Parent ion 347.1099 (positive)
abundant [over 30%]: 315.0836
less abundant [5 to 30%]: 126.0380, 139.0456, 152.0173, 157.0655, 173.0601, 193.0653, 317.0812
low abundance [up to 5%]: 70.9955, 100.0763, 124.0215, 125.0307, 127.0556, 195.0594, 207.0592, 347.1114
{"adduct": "[M+H]+", "formula": "C14H22N2O4S2", "smiles": "COC(C)c1nc(C)c(C(=O)N2CCS(=O)(=O)C(C)(C)C2)s1", "name": "4-[2-(1-methoxyethyl)-4-methyl-1,3-thiazole-5-carbonyl]-2,2-dimethyl-1lambda6-thiomorpholine-1,1-dione", "instrument": "Bruker timsTOF Pro 2", "collision_energy": "20/40/60 eV combined", "ccs": "182.9"}
